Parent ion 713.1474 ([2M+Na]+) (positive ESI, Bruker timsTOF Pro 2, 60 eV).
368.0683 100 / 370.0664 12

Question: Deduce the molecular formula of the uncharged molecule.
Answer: C16H15N3O4S
